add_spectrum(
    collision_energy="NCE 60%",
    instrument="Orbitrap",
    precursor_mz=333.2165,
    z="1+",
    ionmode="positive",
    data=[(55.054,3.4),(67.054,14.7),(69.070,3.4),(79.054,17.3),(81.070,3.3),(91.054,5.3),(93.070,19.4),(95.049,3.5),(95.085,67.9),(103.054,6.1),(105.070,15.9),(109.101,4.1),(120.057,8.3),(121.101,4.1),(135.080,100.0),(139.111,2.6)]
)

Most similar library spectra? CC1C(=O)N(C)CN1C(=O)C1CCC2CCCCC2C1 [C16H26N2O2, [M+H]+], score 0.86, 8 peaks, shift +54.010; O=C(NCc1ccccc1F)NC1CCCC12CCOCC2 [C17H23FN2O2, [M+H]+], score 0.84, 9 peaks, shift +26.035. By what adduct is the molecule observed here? [M+H]+. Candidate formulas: C17H30F2N2S (-1.7 ppm), C19H28N2O3 (-2.3 ppm), C12H25FN8O2 (+2.3 ppm), C12H28N8OS (-4.4 ppm); 9 CHNOPSFCl formulas within 5 ppm. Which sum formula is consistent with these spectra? C19H28N2O3. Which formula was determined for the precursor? C19H29N2O3+. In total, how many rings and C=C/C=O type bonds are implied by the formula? 7. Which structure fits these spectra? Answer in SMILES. COc1cc(CNC(=O)NC2CCCC23CCOCC3)ccc1C.
